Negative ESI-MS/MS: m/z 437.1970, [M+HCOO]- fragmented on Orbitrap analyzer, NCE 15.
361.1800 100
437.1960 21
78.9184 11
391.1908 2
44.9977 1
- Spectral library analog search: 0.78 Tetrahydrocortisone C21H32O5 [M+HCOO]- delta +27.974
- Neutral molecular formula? C22H29FO5
- Note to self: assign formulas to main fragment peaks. 361.1800 C21H26FO4-
